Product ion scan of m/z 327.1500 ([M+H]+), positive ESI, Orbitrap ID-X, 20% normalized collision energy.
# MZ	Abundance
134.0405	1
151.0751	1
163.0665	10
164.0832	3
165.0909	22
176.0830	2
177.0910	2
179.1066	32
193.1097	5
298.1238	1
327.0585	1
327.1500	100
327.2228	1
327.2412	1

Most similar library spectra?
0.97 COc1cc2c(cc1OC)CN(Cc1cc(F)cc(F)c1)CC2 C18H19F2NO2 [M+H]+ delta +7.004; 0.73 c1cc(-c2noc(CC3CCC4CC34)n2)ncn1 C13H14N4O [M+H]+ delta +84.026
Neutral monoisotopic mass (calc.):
326.1431
Candidate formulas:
C11H20F6N2O2 (-0.5 ppm), C16H23ClF4 (+0.9 ppm), C19H19FN2O2 (-1.0 ppm), C10H22N4O8 (-3.2 ppm), C13H25Cl2FN4 (-4.0 ppm); 23 CHNOPSFCl formulas within 5 ppm
Deduce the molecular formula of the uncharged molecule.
C19H19FN2O2
Give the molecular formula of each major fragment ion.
179.1066 C11H15O2+; 165.0909 C10H13O2+; 163.0665 C9H8FN2+
Enter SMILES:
COc1cc2c(cc1OC)CN(Cc1ccc(C#N)cc1F)CC2
